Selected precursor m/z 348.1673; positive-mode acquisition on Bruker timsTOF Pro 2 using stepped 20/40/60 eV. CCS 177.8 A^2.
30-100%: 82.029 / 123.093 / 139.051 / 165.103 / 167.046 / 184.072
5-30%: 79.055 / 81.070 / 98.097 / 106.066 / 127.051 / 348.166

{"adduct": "[M+H]+", "neutral_mass": "347.1594", "precursor_ion": "C16H22N5O4+", "fragments": "167.046 C7H7N2O3+, 139.051 C6H7N2O2+, 123.093 C7H11N2+", "formula": "C16H21N5O4", "rdbe": "9", "groups": "amide, pyrimidine", "smiles": "Cc1nc(C2(NC(=O)Cn3ccc(=O)n(C)c3=O)CCCCC2)no1"}
